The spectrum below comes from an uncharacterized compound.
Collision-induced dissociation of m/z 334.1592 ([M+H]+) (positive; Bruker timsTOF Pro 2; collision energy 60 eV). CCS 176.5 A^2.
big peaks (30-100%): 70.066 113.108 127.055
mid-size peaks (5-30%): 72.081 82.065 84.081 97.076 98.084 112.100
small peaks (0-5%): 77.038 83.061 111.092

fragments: 127.055 C10H7+, 113.108 C6H13N2+, 70.066 C4H8N+
diagnostic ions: 77.038 = phenyl
formula: C17H23N3O2S
rdbe: 8
smiles: c1cccc2c(S(=O)(=O)NCC3CN(C)CCN3C)cccc12
